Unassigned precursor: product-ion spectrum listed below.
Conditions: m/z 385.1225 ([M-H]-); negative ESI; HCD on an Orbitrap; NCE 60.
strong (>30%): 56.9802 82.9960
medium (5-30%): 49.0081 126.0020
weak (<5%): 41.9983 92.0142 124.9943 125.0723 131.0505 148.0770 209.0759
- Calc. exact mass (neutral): 386.1300
- Elemental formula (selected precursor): C20H21N2O4S-
- Which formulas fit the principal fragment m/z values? 126.0020 C5H4NOS-, 82.9960 C4H3S-, 41.9983 CNO-
- Composition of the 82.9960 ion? C4H3S-
- The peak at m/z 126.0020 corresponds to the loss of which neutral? C15H17NO3
- Do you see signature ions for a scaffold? 41.9983 = cyanate
- Molecular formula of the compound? C20H22N2O4S
- Calculate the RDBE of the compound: 11
- Functional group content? carboxylic acid, amide, benzene ring, piperidine, thiophene
- SMILES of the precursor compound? O=C(O)c1ccc(C(=O)NC2CCN(C(=O)CCc3ccccc3)CC2)s1
